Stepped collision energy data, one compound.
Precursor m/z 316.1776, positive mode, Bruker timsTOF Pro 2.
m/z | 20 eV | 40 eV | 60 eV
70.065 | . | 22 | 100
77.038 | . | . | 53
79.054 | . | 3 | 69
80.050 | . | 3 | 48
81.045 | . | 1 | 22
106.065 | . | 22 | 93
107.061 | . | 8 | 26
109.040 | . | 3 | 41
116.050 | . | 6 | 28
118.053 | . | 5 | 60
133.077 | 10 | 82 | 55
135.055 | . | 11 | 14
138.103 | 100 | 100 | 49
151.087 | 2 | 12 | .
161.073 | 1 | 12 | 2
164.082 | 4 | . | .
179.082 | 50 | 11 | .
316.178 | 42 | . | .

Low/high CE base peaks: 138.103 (C7H12N3+) / 70.065 (C4H8N+).
Q: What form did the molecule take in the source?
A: [M+H]+
Q: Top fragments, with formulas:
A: 179.082 C9H11N2O2+; 161.073 C9H9N2O+; 151.087 C8H11N2O+; 138.103 C7H12N3+; 135.055 C7H7N2O+; 133.077 C8H9N2+; 118.053 C7H6N2+; 116.050 C8H6N+
Q: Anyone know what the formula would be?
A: C16H21N5O2
Q: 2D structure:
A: O=C(c1c[nH]nc1C1CCOCC1)N1CCC(n2cccn2)C1
Q: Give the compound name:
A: 3-(oxan-4-yl)-4-[3-(1H-pyrazol-1-yl)pyrrolidine-1-carbonyl]-1H-pyrazole
